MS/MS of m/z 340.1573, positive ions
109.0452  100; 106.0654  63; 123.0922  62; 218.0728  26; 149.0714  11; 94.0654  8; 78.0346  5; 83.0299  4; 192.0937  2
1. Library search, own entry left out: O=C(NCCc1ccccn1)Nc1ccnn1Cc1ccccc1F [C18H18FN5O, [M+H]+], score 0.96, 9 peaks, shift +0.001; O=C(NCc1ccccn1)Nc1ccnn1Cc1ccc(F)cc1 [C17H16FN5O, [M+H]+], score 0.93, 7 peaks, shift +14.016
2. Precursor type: [M+H]+
3. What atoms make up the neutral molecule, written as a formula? C18H18FN5O
4. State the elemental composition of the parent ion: C18H19FN5O+
5. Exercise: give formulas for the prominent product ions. 123.0922 C7H11N2+; 109.0452 C7H6F+; 106.0654 C7H8N+
6. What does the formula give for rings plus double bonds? 12
7. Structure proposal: O=C(NCCc1ccccn1)Nc1ccnn1Cc1ccc(F)cc1
8. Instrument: Bruker timsTOF Pro 2
9. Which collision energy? 20/40/60 eV combined
10. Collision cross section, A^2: 172.0
